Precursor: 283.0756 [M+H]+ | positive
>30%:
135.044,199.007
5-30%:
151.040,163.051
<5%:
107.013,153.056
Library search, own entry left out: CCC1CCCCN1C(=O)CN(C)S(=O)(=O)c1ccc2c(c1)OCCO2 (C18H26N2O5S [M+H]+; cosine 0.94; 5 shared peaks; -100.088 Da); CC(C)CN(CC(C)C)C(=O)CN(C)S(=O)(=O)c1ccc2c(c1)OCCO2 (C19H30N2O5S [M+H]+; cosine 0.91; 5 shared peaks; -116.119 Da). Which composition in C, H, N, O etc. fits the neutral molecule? C12H14N2O4S. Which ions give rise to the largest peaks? 199.007 C8H7O4S+, 135.044 C8H7O2+. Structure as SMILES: C(CC#N)N(C)S(=O)(=O)c1ccc2c(c1)OCCO2. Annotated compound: N-(2-cyanoethyl)-N-methyl-2,3-dihydro-1,4-benzodioxine-6-sulfonamide. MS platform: Bruker timsTOF Pro 2. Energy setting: 20 eV. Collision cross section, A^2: 168.3.
